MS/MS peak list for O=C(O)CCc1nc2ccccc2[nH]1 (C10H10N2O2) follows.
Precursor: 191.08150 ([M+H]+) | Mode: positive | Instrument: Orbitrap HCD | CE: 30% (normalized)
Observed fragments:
131.06027	32	C8H7N2+
145.07599	11	C9H9N2+
173.07098	100	C10H9N2O+
191.08145	14	C10H11N2O2+
